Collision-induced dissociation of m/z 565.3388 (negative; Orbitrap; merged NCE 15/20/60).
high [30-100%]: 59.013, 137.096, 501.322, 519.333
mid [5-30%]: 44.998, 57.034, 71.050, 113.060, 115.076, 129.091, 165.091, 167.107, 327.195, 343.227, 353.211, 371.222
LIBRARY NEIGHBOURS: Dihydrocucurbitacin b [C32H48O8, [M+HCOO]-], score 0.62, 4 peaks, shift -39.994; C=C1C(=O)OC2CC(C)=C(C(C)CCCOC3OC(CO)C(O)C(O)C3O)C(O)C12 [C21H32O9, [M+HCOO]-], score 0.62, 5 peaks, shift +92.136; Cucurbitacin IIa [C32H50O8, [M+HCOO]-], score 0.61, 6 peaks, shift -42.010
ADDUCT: [M+HCOO]-
NEUTRAL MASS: 520.3400
CANDIDATE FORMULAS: C23H45F5N4O3 (-1.1 ppm), C30H48O7 (+1.1 ppm), C31H47ClF2N2 (+1.9 ppm), C25H49ClF4N2O2 (-2.4 ppm), C18H43F3N10O4 (-2.9 ppm); 51 CHNOPSFCl formulas within 5 ppm
FORMULA: C30H48O7
CLASS: Lipids and lipid-like molecules / Steroids and steroid derivatives
NP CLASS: Terpenoids / Triterpenoids
NAME: Cucurbitacin IIb
SMILES: CC(C)(O)CCC(=O)C(C)(O)C1C(O)CC2(C)C3CC=C4C(CC(O)C(O)C4(C)C)C3(C)C(=O)CC12C
